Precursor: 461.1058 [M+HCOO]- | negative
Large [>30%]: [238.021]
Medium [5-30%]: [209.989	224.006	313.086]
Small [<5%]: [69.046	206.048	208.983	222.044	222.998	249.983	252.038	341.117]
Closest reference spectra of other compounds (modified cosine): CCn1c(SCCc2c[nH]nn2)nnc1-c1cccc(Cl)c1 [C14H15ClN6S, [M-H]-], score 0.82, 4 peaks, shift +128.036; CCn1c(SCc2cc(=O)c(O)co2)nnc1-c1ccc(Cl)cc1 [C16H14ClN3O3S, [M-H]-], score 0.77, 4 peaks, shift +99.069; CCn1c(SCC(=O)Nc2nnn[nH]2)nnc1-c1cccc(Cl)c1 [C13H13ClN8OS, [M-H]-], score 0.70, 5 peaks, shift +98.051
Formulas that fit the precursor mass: C20H21ClN4O2S (+0.5 ppm), C19H23Cl2FN2O3 (+1.5 ppm), C13H23F2N4O5PS (-4.5 ppm); 236 CHNOPSFCl formulas within 10 ppm
Predicted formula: C20H21ClN4O2S
Best-matching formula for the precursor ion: C21H22ClN4O4S-
Main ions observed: 238.021 C10H9ClN3S-; 224.006 C9H7ClN3S-; 209.989 C8H5ClN3S-
Top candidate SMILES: CCn1c(SCC(=O)NCc2ccc(OC)cc2)nnc1-c1ccc(Cl)cc1
Instrument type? Bruker timsTOF Pro 2
Collision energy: 40 eV
Collision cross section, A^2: 202.7
